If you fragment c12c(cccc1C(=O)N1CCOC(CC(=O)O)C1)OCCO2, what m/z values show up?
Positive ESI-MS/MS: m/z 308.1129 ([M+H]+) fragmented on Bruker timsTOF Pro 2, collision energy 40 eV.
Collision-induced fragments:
strong (>30%): 163.0401
medium (5-30%): 107.0137 107.0498
weak (<5%): 121.0297 135.0456
Collision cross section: 165.2
